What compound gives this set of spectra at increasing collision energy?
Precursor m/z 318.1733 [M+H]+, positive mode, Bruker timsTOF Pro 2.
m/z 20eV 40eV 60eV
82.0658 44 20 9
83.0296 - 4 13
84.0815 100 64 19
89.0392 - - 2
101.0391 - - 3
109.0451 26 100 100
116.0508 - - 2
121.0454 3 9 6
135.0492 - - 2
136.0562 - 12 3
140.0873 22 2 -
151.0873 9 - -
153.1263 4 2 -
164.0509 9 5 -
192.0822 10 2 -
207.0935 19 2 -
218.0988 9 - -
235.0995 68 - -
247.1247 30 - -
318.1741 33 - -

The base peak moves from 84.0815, C5H10N+, at the lowest energy to 109.0451, C7H6F+, at the highest.
{"fragments": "235.0995 C11H12FN4O+, 140.0873 C8H11FN+, 136.0562 C8H7FN+, 109.0451 C7H6F+, 84.0815 C5H10N+, 82.0658 C5H8N+", "formula": "C16H20FN5O", "smiles": "CN(Cc1ccccc1F)C(=O)c1cn(C2CCNCC2)nn1", "name": "N-[(2-fluorophenyl)methyl]-N-methyl-1-(piperidin-4-yl)-1H-1,2,3-triazole-4-carboxamide"}
